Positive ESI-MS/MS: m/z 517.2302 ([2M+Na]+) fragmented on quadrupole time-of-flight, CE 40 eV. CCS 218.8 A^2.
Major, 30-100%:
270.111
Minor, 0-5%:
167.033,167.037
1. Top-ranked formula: C14H17NO3
2. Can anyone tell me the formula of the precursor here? C28H34N2NaO6+
3. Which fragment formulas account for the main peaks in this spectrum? 270.111 C14H17NNaO3+
4. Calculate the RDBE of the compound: 7
5. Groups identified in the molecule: alcohol, benzene ring, pyridine
6. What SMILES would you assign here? CCOCC(O)COc1cccc2cccnc12
